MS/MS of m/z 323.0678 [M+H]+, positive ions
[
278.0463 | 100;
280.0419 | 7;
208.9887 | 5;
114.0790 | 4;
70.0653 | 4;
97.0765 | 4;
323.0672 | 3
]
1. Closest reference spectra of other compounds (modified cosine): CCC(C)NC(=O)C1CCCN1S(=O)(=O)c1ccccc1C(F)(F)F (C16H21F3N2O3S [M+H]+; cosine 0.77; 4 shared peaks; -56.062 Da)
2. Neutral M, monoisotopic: 322.0599
3. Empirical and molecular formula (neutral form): C12H13F3N2O3S
4. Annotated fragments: 278.0463 C11H11F3NO2S+; 208.9887 C7H4F3O2S+; 114.0790 C5H10N2O+; 97.0765 C5H9N2+; 70.0653 C4H8N+
5. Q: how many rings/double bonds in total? 6
6. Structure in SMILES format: C=CCN(CC(N)=O)S(=O)(=O)c1cccc(C(F)(F)F)c1
7. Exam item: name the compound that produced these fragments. 2-[N-(prop-2-en-1-yl)-3-(trifluoromethyl)benzenesulfonamido]acetamide
8. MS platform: Bruker timsTOF Pro 2
9. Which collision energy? 20 eV
10. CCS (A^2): 166.4
